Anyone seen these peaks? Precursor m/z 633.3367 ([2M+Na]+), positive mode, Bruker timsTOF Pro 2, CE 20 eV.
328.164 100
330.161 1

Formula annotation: C16H23N3O3.
